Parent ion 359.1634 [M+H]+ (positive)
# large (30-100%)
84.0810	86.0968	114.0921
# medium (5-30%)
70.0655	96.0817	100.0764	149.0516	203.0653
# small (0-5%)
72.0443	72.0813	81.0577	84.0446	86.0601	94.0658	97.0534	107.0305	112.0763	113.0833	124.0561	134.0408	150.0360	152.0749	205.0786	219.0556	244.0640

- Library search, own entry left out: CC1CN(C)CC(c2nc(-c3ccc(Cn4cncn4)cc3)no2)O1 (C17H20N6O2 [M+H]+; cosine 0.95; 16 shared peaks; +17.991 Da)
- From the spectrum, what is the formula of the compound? C17H19FN6O2
- Write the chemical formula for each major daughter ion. 149.0516 C8H6FN2+; 114.0921 C6H12NO+; 112.0763 C6H10NO+; 100.0764 C5H10NO+; 96.0817 C6H10N+; 86.0968 C5H12N+; 84.0810 C5H10N+; 70.0655 C4H8N+
- Write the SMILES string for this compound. CC1CN(C)CC(c2nc(-c3ccc(Cn4cncn4)c(F)c3)no2)O1
- What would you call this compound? (2R,6R)-2-(3-{3-fluoro-4-[(1H-1,2,4-triazol-1-yl)methyl]phenyl}-1,2,4-oxadiazol-5-yl)-4,6-dimethylmorpholine
- Instrument: Bruker timsTOF Pro 2
- Which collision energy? 40 eV
- Collision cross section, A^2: 201.2
